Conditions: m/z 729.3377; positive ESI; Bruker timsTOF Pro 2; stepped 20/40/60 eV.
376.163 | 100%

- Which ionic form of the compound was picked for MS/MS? [2M+Na]+
- Assigned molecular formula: C20H23N3O3
- MS2 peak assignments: 376.163 C20H23N3NaO3+
- What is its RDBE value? 11
